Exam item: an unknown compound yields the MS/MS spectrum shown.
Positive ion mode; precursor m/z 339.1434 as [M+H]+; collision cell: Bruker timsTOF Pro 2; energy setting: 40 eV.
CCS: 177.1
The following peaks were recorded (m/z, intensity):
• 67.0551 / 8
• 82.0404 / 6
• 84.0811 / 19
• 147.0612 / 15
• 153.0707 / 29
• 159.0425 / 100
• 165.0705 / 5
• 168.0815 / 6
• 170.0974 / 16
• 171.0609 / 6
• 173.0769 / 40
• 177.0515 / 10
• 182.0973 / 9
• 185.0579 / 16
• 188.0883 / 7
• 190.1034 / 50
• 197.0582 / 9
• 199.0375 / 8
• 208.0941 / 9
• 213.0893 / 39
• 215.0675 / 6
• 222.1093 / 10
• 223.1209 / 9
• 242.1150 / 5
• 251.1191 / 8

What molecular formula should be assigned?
C16H17F3N4O
Structure, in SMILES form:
O=C(Cn1ccnn1)NC1CCCC1c1ccccc1C(F)(F)F
